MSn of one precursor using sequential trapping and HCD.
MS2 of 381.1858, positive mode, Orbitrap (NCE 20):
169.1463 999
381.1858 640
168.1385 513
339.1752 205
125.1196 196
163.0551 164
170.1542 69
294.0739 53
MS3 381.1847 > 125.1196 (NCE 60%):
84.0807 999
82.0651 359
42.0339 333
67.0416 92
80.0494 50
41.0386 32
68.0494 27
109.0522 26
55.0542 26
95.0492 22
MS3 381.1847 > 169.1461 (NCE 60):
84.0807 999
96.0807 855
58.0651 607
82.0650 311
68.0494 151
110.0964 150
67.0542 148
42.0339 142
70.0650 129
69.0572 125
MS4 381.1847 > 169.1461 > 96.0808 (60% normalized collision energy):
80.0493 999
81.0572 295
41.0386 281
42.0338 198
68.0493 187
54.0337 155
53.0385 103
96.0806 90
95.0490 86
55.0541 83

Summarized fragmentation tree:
C19H29N2O4S+ -(C11H14NO4S)-> C8H15N+
C19H29N2O4S+ -(C9H10NO3S)-> C10H19NO+ -(C4H9O)-> C6H10N+
Question: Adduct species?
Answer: [M+H]+
Question: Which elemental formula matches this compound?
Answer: C19H28N2O4S
Question: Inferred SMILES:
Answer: CC(=O)Nc1cc(S(=O)(=O)N2CCCC(CC3CCOC3)C2)ccc1C
